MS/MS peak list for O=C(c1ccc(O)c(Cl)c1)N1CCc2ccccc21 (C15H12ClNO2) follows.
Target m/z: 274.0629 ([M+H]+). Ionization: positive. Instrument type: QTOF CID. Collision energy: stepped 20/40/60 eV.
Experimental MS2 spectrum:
M/Z RelativeIntensity ion
72.9851 6
99.0004 27 C5H4Cl+
118.0661 3 C8H8N+
120.0817 11 C8H10N+
126.9947 11 C6H4ClO+
154.9900 100 C7H4ClO2+
274.0634 59 C15H13ClNO2+
CCS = 159.4
